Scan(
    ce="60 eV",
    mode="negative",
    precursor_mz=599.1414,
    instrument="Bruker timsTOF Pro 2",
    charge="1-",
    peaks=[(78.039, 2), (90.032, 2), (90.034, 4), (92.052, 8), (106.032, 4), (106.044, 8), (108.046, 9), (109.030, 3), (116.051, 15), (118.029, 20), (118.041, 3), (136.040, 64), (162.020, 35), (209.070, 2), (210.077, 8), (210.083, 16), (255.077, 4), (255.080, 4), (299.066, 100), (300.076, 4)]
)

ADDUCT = [2M-H]-
FORMULA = C15H12N2O5
GROUPS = carboxylic acid; amide; nitro; benzene ring
SMILES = Cc1cc(C(=O)Nc2cccc(C(=O)O)c2)ccc1[N+](=O)[O-]
